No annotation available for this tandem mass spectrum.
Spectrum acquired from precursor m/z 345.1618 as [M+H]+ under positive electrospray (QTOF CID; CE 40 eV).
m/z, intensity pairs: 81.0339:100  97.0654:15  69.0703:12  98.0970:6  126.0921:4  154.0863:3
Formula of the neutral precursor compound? C19H21FN2O3. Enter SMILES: O=C(NCC(=O)N(Cc1ccco1)c1ccc(F)cc1)C1CCCC1. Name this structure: 2-(cyclopentylformamido)-N-(4-fluorophenyl)-N-[(furan-2-yl)methyl]acetamide.
